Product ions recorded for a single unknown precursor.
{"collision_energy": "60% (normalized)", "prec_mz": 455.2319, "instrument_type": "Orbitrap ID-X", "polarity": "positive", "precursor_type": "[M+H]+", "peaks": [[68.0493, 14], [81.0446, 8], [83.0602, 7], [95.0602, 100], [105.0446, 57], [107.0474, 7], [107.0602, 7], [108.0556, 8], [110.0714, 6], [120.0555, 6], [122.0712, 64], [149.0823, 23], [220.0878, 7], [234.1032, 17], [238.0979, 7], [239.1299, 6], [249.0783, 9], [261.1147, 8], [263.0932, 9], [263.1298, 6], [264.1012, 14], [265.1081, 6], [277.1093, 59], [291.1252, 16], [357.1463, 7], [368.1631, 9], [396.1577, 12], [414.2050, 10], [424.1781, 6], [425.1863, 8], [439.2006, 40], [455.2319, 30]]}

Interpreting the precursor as [M+H]+ gives M = 455.2319 - 1.0073, i.e. 454.2246 Da.
Tolerance 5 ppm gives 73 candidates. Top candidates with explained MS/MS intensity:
C23H31N6O2P 0.0 ppm, 98%
C24H31ClN6O -0.4 ppm, 98%
C22H27FN8O2 +1.2 ppm, 95%
C25H26N8O +3.7 ppm, 99%
Most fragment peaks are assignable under C25H26N8O, so it is kept (+3.7 ppm, RDBE 17).
Interpreting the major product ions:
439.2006 C24H23N8O+, loss of CH4
396.1577 C22H18N7O+, loss of C3H9N
291.1252 C17H15N4O+, loss of C8H12N4
277.1093 C16H13N4O+, loss of C9H14N4
149.0823 C7H9N4+, loss of C18H18N4O
Interpreted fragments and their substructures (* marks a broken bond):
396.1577 *C(=O)c1ccc(-n2nc(*)c3c(-n4cnc(-c5cnn(C)c5)c4)ccnc32)c(CC)c1
277.1093 *c1cc(C(N)=O)ccc1-n1nc(C(C)C)c2c(*)ccnc21
149.0823 *n1cnc(-c2cnn(C)c2)c1
Candidate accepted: CCc1cc(C(N)=O)ccc1-n1nc(C(C)C)c2c(-n3cnc(-c4cnn(C)c4)c3)ccnc21, C25H26N8O.
